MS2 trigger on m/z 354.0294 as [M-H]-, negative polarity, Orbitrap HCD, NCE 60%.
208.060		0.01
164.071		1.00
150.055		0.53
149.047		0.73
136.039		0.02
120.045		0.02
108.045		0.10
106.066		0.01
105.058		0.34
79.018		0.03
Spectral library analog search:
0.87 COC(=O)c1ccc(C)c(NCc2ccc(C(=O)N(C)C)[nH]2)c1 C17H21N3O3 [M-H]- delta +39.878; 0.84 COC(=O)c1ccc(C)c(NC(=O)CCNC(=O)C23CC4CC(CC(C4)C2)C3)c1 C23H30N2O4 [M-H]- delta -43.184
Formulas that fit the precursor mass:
C14H13NO8S (+1.4 ppm), C13H11F2N5OS2 (-1.8 ppm), C14H17Cl2F2NOS (-2.6 ppm), C8H11F5N3O5P (+2.9 ppm), C16H15Cl2NO4 (-3.2 ppm); 62 CHNOPSFCl formulas within 5 ppm
Which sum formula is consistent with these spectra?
C16H15Cl2NO4
Major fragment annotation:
164.071 C9H10NO2-; 150.055 C8H8NO2-; 149.047 C8H7NO2-; 108.045 C6H6NO-; 105.058 C7H7N-
Structure, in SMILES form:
COC(=O)C1=C(C)NC(C)=C(C(=O)O)C1c1cccc(Cl)c1Cl
